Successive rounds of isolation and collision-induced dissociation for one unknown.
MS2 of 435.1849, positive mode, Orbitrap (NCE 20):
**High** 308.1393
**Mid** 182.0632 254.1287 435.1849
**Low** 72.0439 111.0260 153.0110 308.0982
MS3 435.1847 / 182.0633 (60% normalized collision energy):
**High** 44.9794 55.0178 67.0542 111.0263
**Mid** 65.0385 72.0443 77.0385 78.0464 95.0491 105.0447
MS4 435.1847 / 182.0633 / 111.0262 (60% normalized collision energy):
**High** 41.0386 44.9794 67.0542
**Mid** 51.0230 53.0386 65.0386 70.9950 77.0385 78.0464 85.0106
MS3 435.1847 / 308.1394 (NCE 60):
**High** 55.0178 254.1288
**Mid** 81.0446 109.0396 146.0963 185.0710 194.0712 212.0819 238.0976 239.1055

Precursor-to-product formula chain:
C24H27N4O2S+, minus C15H15N3O gives C9H12NOS+, minus C3H5NO gives C6H7S+
C24H27N4O2S+, minus C6H9NS gives C18H18N3O2+
Question: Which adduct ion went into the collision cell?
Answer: [M+H]+
Question: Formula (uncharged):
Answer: C24H26N4O2S
Question: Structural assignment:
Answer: CC(C)c1ccc(-c2cc3c(=O)n(CCC(=O)NCCc4cccs4)ccn3n2)cc1
